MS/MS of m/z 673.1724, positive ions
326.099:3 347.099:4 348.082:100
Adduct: [2M+Na]+
Formula: C14H19N3O2S2
Instrument: Bruker timsTOF Pro 2
Collision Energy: stepped 20/40/60 eV
Ccs: 242.2
